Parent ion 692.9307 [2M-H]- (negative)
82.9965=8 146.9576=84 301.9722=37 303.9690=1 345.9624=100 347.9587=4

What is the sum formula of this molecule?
C12H10ClNO5S2
SMILES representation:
c1(NS(=O)(=O)c2csc(C(=O)O)c2)cc(Cl)cc(C)c1O
Instrument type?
Bruker timsTOF Pro 2
Collision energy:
stepped 20/40/60 eV
CCS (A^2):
231.4
